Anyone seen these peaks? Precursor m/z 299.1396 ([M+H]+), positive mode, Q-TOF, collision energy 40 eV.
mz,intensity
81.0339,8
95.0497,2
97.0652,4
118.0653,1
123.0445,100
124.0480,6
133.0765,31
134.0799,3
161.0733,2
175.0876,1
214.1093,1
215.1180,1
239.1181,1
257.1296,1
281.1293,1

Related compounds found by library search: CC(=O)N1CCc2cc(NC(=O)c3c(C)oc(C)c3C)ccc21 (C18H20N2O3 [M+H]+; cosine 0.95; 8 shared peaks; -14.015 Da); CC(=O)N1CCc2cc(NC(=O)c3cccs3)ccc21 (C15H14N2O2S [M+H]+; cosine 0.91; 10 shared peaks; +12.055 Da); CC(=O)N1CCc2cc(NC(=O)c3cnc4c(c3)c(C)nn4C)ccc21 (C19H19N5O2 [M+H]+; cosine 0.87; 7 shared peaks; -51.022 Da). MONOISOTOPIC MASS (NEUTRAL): 298.1317. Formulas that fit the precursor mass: C17H18N2O3 (+1.9 ppm), C15H23O4P (-3.6 ppm), C14H22ClF3O (+4.0 ppm), C10H15FN8O2 (+7.1 ppm), C13H24ClFO4 (-8.0 ppm); 33 CHNOPSFCl formulas within 10 ppm. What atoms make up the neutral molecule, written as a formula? C17H18N2O3. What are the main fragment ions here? 133.0765 C8H9N2+, 123.0445 C7H7O2+, 97.0652 C6H9O+, 81.0339 C5H5O+. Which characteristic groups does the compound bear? amide; benzene ring; furan. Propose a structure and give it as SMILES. CC(=O)N1CCc2cc(NC(=O)c3cc(C)oc3C)ccc21.
